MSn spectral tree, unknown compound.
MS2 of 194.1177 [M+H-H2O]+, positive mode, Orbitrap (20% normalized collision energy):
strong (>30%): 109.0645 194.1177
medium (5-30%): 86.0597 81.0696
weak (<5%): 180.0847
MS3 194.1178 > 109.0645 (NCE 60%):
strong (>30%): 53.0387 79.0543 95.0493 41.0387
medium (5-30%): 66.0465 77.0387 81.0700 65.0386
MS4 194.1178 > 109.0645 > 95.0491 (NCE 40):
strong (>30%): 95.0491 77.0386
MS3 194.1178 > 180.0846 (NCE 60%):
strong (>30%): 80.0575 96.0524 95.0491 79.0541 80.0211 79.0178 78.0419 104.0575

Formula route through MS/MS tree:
C11H16NO2+ -(C4H7NO)-> C7H9O+ -(CH2)-> C6H7O+
- Elemental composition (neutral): C11H17NO3
- Give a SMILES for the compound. C1CCN(C2CCCCC2C(=O)O)C1=O
